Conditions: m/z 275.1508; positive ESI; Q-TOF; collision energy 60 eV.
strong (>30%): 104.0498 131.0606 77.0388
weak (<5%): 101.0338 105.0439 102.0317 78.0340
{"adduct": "[M+H]+", "formula": "C14H18N4O2", "smiles": "N(CC(C)C)C(=O)NC(=O)CNc1ccccc1C#N", "name": "1-{2-[(2-cyanophenyl)amino]acetyl}-3-(2-methylpropyl)urea"}
